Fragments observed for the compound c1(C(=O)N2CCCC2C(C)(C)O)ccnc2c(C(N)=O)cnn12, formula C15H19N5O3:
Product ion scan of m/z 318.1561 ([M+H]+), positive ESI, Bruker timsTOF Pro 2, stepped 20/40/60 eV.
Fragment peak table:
major [30-100%] at m/z 301.130; 146.035.
moderate [5-30%] at m/z 283.119; 162.030; 118.040; 112.113; 84.081.
minor [0-5%] at m/z 318.156; 243.088; 156.102; 144.068; 106.040; 97.089; 96.081; 95.086; 91.030.
